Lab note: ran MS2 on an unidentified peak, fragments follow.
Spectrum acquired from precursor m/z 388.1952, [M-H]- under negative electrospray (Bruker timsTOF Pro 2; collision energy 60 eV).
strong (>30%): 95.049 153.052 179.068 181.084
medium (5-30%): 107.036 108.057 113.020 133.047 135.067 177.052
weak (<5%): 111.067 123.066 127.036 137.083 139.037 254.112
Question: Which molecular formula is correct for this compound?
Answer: C20H25F2N5O
Question: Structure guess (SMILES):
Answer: Cc1nc(CN2CCN(C(=O)C3(c4cc(F)cc(F)c4)CCCC3)CC2)n[nH]1
